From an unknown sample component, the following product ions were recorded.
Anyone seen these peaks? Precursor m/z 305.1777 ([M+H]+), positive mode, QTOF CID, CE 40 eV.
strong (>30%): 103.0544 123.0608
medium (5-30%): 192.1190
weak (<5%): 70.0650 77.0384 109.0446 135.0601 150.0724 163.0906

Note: [M+H]+ assumed; M = 305.1777 - 1.0073 = 304.1704 Da.
There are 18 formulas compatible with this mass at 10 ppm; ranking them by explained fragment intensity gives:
C16H21FN4O +1.6 ppm, 100%
C9H18F2N10 +6.7 ppm, 100%
C11H24N6O2S +7.5 ppm, 82%
C13H22F2N4O2 -2.2 ppm, 80%
C13H25FN4OS -9.5 ppm, 64%
On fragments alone C16H21FN4O and C9H18F2N10 are a draw. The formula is C16H21FN4O (+1.6 ppm, RDBE 8).
Assign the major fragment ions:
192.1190 C12H15FN+, loss of C4H7N3O
123.0608 C8H8F+, loss of C8H14N4O
103.0544 C8H7+, loss of C8H15FN4O
77.0384 C6H5+, loss of C10H17FN4O; phenyl
Parts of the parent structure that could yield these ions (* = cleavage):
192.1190 *CN(CCc1cccc(F)c1)C1CC1
123.0608 *CCc1cccc(F)c1
103.0544 *CCc1cccc(*)c1
77.0384 *c1cccc(*)c1
Result: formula C16H21FN4O, SMILES CN(C)c1noc(CN(CCc2cccc(F)c2)C2CC2)n1
